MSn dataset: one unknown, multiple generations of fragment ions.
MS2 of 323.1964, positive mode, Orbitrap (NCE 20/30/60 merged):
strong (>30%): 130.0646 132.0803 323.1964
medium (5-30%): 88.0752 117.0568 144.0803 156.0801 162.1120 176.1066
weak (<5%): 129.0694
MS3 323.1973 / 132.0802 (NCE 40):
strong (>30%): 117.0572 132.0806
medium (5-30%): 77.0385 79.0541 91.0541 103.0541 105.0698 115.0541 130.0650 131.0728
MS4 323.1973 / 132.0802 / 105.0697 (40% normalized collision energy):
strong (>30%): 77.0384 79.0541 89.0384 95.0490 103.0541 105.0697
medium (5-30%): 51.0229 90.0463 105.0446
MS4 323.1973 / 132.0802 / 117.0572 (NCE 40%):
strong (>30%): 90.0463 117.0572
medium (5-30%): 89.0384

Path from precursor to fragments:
C17H27N2O4+, minus C8H17NO4 gives C9H10N+, minus CHN gives C8H9+
C17H27N2O4+, minus C8H17NO4 gives C9H10N+, minus CH3 gives C8H7N+
adduct: [M+H]+
formula: C17H26N2O4
smiles: COCC(O)CN(CCO)CC(O)Cn1ccc2ccccc21
name: 1-[(2-HYDROXY-3-METHOXYPROPYL)(2-HYDROXYETHYL)AMINO]-3-(1H-INDOL-1-YL)PROPAN-2-OL
